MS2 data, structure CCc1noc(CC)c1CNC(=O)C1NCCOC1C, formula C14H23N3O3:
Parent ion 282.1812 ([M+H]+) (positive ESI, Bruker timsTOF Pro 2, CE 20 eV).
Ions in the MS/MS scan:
+, ≤ 5 %: [82.0659 [C5H8N+] / 126.0922 [C7H12NO+]]
++, 5–30 %: [145.0980 [C6H13N2O2+] / 157.0978 [C7H13N2O2+] / 282.1819 [C14H24N3O3+]]
+++, > 30 %: [100.0762 [C5H10NO+] / 110.0607 [C6H8NO+] / 138.0920 [C8H12NO+]]
